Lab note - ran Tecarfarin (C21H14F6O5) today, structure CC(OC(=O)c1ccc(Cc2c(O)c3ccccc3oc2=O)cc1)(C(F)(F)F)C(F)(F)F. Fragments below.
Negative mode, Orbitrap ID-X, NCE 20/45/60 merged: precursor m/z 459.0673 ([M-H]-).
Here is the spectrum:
459.0657 / 100 "C21H13F6O5-"
295.0600 / 43
111.0062 / 28 "C3H2F3O-"
207.0810 / 10
267.0654 / 7
68.9956 / 6 "CF3-"
250.0628 / 6
223.0759 / 5
249.0551 / 4
206.0732 / 3
195.0812 / 3
251.0706 / 3
181.0092 / 3 "C4H3F6O-"
221.0603 / 3
174.0320 / 3 "C10H6O3-"
51.0092 / 2
